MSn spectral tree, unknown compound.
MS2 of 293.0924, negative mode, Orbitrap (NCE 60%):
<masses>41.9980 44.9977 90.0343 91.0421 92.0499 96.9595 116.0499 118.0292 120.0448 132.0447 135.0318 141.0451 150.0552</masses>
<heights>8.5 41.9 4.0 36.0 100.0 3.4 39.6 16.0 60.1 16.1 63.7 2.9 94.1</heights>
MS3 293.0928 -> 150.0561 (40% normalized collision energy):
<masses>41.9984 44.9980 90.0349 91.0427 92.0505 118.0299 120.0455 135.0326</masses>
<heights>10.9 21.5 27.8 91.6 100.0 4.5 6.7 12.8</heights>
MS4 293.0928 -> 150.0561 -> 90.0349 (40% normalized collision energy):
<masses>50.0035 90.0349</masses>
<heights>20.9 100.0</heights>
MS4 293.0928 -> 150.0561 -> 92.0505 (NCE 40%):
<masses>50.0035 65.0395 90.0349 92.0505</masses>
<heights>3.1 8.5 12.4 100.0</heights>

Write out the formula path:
C17H13N2O3- -(C9H5NO)-> C8H8NO2- -(C2H4O2)-> C6H4N-
C17H13N2O3- -(C9H5NO)-> C8H8NO2- -(C2H2O2)-> C6H6N-
{"adduct": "[M-H]-", "formula": "C17H14N2O3", "smiles": "COC(=O)c1ccccc1NC(=O)c1c[nH]c2ccccc12", "name": "Cephalandole B"}
